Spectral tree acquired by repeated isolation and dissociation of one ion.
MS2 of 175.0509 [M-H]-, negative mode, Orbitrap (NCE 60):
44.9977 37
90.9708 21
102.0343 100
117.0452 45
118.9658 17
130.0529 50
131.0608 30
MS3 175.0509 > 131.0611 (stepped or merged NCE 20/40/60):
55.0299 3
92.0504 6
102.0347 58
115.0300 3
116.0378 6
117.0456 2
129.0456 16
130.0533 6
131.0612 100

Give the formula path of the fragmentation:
C9H7N2O2- -(CO2)-> C8H7N2-
1. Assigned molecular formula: C9H8N2O2
2. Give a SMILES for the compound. Cn1cnc2cccc(C(=O)O)c21
